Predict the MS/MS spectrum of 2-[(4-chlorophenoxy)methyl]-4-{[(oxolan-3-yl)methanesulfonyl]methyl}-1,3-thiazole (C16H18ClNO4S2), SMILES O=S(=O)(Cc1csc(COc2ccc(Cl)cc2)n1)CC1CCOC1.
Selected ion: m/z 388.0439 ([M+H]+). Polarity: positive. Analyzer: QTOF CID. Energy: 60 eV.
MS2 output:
	peak 70.996 269 <C3H3S+>
	peak 77.039 107 <C6H5+>
	peak 83.050 140 <C5H7O+>
	peak 84.003 104 <C4H4S+>
	peak 110.006 1000 <C5H4NS+>
	peak 111.000 437 <C6H4Cl+>
	peak 111.014 936 <C5H5NS+>
	peak 112.020 486 <C5H6NS+>
	peak 113.017 304
	peak 141.011 293 <C7H6ClO+>
	peak 174.038 113 <C10H8NS+>
	peak 202.033 89 <C11H8NOS+>
